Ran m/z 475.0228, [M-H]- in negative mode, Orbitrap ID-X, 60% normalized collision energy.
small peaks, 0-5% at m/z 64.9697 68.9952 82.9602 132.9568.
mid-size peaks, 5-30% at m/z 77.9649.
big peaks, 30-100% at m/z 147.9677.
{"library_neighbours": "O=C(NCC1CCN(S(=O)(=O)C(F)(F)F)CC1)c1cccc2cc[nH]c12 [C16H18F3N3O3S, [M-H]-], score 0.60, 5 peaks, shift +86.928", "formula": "C16H14F6N2O4S2", "precursor_ion": "C16H13F6N2O4S2-", "fragments": "77.9649 NO2S-", "rdbe": "8", "smiles": "O=S(=O)(NC(c1ccccc1)C(NS(=O)(=O)C(F)(F)F)c1ccccc1)C(F)(F)F"}
